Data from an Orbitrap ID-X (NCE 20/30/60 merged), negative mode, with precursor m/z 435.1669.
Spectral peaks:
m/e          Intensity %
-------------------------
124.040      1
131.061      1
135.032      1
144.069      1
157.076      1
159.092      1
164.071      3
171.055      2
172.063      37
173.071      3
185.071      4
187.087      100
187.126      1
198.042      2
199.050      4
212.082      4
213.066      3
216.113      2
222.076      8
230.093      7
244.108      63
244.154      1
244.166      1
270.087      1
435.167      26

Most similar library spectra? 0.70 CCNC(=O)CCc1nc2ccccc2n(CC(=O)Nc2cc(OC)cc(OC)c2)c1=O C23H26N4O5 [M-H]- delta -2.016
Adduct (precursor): [M-H]-
What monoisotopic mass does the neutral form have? 436.1747
MolecularFormula: C23H24N4O5
Precursor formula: C23H23N4O5-
Substructures: ester, amide, benzene ring
Library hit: ETHYL 3-(2-{3-[2-(METHYLCARBAMOYL)ETHYL]-2-OXO-1,2-DIHYDROQUINOXALIN-1-YL}ACETAMIDO)BENZOATE
Annotated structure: c1c(NC(=O)Cn2c(=O)c(CCC(=O)NC)nc3ccccc32)cccc1C(=O)OCC
